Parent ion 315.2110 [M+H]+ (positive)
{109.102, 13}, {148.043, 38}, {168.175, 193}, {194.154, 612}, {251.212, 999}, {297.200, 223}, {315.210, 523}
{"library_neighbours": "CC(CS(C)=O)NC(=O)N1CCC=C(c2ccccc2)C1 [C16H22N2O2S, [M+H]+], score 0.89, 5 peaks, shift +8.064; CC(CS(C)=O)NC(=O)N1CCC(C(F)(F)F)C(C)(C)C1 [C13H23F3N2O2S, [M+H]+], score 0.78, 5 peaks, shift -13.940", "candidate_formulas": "C21H27FO (-2.8 ppm), C16H30N2O2S (+2.9 ppm), C18H28F2O2 (-6.4 ppm), C8H27ClN10O (-6.6 ppm); 16 CHNOPSFCl formulas within 10 ppm", "formula": "C16H30N2O2S", "name": "N-(1-methanesulfinylpropan-2-yl)-9-azaspiro[5.6]dodecane-9-carboxamide", "smiles": "CC(CS(C)=O)NC(=O)N1CCCC2(CCCCC2)CC1", "instrument": "Bruker timsTOF Pro 2", "collision_energy": "20 eV", "ccs": "176.8"}
